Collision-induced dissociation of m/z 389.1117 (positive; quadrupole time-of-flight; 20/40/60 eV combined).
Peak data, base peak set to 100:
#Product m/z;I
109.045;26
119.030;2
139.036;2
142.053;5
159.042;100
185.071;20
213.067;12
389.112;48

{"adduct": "[M+H]+", "neutral_mass": "388.1035", "formula": "C20H15F3N2O3", "fragments": "185.071 C11H9N2O+, 159.042 C8H6F3+, 109.045 C7H6F+", "smiles": "Cc1cc(=O)c(C(=O)OCc2ccccc2C(F)(F)F)nn1-c1ccccc1"}
